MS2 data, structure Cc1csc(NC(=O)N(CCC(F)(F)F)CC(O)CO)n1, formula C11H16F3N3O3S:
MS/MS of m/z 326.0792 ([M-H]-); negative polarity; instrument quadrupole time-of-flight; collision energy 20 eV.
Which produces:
**>30%** 113.0179 [C4H5N2S-] / 116.0352 [C4H6NO3-] / 326.0792 [C11H15F3N3O3S-]
**5-30%** 71.0146 [C3H3O2-] / 230.0602 [C8H12N3O3S-] / 306.0726 [C11H14F2N3O3S-]
**<5%** 115.0134 / 308.0690 [C11H13F3N3O2S-]
CCS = 171.0
